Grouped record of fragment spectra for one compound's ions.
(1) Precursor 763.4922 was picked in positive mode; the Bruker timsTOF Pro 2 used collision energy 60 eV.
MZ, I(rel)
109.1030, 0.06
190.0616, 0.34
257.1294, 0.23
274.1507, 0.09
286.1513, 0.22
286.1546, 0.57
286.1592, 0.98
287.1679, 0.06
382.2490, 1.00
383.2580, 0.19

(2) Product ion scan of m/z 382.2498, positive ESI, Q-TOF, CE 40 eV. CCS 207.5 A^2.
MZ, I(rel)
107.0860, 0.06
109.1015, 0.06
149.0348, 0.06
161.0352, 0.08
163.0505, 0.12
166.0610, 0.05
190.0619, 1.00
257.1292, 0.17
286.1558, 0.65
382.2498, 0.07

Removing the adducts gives 381.2425 from 763.4922 as [2M+H]+, 381.2425 from 382.2498 as [M+H]+.
1. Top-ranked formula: C23H31N3O2
2. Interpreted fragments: from the [2M+H]+ precursor, 382.2490 C23H32N3O2+; 286.1546 C16H20N3O2+; 257.1294 C15H17N2O2+; 190.0616 C9H8N3O2+; 109.1030 C8H13+
3. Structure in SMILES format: O=C(c1cncc(C(=O)N2CCC23CCCCC3)c1)N1CCC12CCCCC2
